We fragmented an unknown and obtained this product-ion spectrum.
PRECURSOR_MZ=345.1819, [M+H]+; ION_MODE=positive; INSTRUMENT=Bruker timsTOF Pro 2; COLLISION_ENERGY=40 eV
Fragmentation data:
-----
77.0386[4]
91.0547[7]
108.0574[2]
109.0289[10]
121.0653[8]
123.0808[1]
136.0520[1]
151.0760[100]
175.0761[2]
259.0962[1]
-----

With [M+H]+ as the ion type, we get M = 345.1819 - 1.0073 = 344.1746.
Accurate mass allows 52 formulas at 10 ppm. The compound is C19H24N2O4 (+3.0 ppm, 9 rings plus double bonds).
Fragment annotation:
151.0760 C9H11O2+, loss of C10H14N2O2
121.0653 C8H9O+, loss of C11H16N2O3
109.0289 C6H5O2+, loss of C13H20N2O2
91.0547 C7H7+, loss of C12H18N2O4; benzyl/tropylium
77.0386 C6H5+, loss of C13H20N2O4; phenyl
The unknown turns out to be N-{1-[(3,5-dimethoxyphenyl)methyl]pyrrolidin-3-yl}-2-methylfuran-3-carboxamide; its formula is C19H24N2O4 and its SMILES is COc1cc(CN2CCC(NC(=O)c3ccoc3C)C2)cc(OC)c1.
